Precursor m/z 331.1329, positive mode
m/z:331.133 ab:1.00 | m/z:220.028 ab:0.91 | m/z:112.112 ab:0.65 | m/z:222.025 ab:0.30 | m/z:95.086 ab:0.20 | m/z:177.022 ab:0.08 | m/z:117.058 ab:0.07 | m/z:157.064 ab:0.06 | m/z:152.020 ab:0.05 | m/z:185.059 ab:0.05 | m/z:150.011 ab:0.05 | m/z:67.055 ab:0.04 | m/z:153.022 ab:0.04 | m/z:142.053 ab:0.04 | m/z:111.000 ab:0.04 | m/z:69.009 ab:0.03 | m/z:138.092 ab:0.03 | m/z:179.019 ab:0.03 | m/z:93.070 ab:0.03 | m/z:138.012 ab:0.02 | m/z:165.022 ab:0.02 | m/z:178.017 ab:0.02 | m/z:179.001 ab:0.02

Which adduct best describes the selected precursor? [M+H]+
Neutral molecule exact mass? 330.1247
Formula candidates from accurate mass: C22H18O3 (+0.1 ppm), C17H19ClN4O (+2.7 ppm), C16H24Cl2N2O (-2.9 ppm), C18H22N2S2 (+9.6 ppm); 63 CHNOPSFCl formulas within 10 ppm
So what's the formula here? C17H19ClN4O
Product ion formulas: 220.028 C10H7ClN3O+, 177.022 C9H6ClN2+, 112.112 C7H14N+, 95.086 C7H11+, 67.055 C5H7+
Double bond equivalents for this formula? 10
Suggested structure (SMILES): O=C(Nc1ccn(-c2ccccc2Cl)n1)N1CC2CCCC2C1
Q: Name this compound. N-[1-(2-chlorophenyl)-1H-pyrazol-3-yl]-octahydrocyclopenta[c]pyrrole-2-carboxamide
Instrument: Bruker timsTOF Pro 2
Energy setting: 20/40/60 eV combined
CCS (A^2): 181.7
